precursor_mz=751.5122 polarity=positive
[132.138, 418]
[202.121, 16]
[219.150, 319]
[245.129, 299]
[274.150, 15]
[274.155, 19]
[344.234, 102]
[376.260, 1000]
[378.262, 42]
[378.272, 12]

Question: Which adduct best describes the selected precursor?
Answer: [2M+H]+
Question: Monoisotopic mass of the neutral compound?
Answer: 375.2522
Question: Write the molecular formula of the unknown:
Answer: C21H33N3O3
Question: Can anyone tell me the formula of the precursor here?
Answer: C42H67N6O6+
Question: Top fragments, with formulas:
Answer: 376.260 C21H34N3O3+, 344.234 C20H30N3O2+, 245.129 C14H17N2O2+, 219.150 C13H19N2O+, 132.138 C7H18NO+
Question: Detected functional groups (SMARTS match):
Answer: amide, methoxy, urea, benzene ring, piperidine
Question: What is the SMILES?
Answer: CC(C)(C)C(CNC(=O)NC1CCN(C(=O)c2ccc(C)cc2)CC1)OC
Question: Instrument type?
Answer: Bruker timsTOF Pro 2
Question: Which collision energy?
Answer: 40 eV
Question: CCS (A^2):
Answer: 288.5
